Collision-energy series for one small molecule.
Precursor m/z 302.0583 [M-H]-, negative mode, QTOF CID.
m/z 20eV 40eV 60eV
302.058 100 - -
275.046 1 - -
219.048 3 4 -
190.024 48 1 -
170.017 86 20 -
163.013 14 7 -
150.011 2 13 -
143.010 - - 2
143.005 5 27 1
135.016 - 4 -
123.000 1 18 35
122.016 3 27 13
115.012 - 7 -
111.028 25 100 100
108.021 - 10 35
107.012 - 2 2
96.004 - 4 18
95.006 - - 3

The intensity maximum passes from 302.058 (C12H11F3N3OS-) at low energy to 111.028 (C6H7S-) at high energy.
Write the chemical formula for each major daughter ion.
190.024 C6H3F3N3O-, 170.017 C6H2F2N3O-, 150.011 C6HFN3O-, 122.016 C5HFN3-, 111.028 C6H7S-, 108.021 C4H2N3O-
What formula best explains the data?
C12H12F3N3OS
Give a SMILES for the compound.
CCc1ccc(C(=O)Nc2cnn(CC(F)(F)F)c2)s1
